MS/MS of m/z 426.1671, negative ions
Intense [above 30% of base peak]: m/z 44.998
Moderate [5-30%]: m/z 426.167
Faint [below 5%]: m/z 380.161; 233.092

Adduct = [M+HCOO]-
Candidate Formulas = C21H23N3O4 (+0.1 ppm), C18H27ClF3NO2 (+1.7 ppm), C16H32ClN3OS2 (+3.6 ppm), C24H22F3N (-4.0 ppm); 41 CHNOPSFCl formulas within 5 ppm
Formula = C21H23N3O4
Precursor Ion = C22H24N3O6-
Smiles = O=C(NCCc1ccccc1)NCC1CC(=O)N(c2ccc3c(c2)OCO3)C1
Instrument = Orbitrap ID-X
Collision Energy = 15% (normalized)
